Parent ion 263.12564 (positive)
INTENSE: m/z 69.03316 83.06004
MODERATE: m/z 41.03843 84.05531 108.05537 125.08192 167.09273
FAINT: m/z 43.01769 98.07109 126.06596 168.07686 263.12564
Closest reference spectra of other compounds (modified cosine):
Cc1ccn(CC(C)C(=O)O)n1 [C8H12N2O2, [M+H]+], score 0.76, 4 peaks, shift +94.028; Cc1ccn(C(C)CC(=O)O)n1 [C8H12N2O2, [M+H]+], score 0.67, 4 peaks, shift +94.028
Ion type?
[M+H]+
Give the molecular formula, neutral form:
C11H14N6O2
Annotate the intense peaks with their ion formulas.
167.09273 C7H11N4O+; 125.08192 C5H9N4+; 84.05531 C3H6N3+; 69.03316 C4H5O+; 41.03843 C3H5+
Which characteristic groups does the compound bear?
amide
Which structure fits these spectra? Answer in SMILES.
Cc1nc(Cn2nnc(NC(=O)C3CC3)c2C)no1
Instrument:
Orbitrap ID-X
CE:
NCE 30%
